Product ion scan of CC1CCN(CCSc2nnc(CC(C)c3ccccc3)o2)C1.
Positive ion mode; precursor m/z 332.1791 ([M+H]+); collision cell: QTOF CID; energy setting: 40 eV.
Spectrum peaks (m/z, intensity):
0-5%: [187.090 96.081 69.070 67.054]
5-30%: [138.092 102.001 95.086]
30-100%: [112.113]
Collision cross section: 178.4
